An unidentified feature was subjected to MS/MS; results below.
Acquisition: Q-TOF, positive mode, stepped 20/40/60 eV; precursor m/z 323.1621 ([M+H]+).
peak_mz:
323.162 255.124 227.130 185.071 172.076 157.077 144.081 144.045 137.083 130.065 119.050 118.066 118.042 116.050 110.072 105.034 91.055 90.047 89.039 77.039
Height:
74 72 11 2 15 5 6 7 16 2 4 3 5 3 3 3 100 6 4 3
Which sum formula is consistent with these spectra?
C17H18N6O
Resolved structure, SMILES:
Cc1nc2n(n1)CCN(C(=O)c1ccc(Cn3cccn3)cc1)C2
Annotated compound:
1-[(4-{2-methyl-5H,6H,7H,8H-[1,2,4]triazolo[1,5-a]pyrazine-7-carbonyl}phenyl)methyl]-1H-pyrazole
